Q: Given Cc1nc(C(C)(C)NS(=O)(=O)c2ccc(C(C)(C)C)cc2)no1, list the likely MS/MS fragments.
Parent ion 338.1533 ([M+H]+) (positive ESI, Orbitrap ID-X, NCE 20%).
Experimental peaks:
strong (>30%): 125.0708
medium (5-30%): 83.0602 197.0631 254.1211
weak (<5%): 143.0815 214.0898
